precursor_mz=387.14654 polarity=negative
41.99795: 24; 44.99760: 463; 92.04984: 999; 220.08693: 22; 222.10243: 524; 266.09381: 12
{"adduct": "[M+HCOO]-", "formula": "C21H18N4O", "precursor_ion": "C22H19N4O3-", "smiles": "Cc1ccn2cc(-c3cccc(NC(=O)Nc4ccccc4)c3)nc2c1", "instrument": "Orbitrap ID-X", "collision_energy": "60% (normalized)"}
